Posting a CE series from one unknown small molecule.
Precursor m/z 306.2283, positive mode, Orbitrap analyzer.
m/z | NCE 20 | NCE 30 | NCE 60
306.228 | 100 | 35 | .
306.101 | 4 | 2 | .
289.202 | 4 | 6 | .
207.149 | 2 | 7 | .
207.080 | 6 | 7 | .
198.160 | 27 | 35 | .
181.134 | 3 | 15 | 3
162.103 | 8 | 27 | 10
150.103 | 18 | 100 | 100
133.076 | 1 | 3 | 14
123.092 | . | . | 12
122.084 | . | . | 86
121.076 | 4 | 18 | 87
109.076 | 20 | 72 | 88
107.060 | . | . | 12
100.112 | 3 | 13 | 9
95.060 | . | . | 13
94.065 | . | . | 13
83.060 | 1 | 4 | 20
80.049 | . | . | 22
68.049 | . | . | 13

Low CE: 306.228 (C16H28N5O+) most intense. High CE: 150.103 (C8H12N3+) most intense.
Adduct	[M+H]+
Fragments	198.160 C10H20N3O+, 181.134 C10H17N2O+, 162.103 C9H12N3+, 150.103 C8H12N3+, 133.076 C8H9N2+, 123.092 C7H11N2+, 122.084 C7H10N2+, 121.076 C7H9N2+
Formula	C16H27N5O
Smiles	Cn1cncc1C1CN(CC(=O)N2CCCCCC2)CC1N
